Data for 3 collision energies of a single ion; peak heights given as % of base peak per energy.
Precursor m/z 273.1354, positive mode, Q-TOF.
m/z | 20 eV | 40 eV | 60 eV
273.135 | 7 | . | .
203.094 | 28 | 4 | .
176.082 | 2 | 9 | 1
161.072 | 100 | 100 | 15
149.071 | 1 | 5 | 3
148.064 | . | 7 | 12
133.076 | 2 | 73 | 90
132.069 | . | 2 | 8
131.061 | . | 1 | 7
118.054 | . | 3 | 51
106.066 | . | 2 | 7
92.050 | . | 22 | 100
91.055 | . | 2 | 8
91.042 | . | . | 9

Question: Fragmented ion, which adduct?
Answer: [M+H]+
Question: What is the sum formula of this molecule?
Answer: C14H16N4O2
Question: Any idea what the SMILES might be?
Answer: CCCc1nc(Cn2c(=O)n(C)c3ccccc32)no1
